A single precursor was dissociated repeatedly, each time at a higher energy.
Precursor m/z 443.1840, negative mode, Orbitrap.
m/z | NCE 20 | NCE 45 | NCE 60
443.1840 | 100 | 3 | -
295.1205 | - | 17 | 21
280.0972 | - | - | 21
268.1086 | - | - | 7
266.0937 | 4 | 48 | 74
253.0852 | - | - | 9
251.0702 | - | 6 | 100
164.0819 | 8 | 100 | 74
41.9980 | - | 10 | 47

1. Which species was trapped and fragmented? [M-H]-
2. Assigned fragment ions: 295.1205 C16H15N4O2-; 266.0937 C15H12N3O2-; 41.9980 CNO-
3. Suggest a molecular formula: C24H24N6O3
4. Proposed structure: COc1ccc(-c2cc3nc4c(c(=O)n3[nH]2)CN(C(=O)c2n[nH]c3c2CCCC3)CC4)cc1
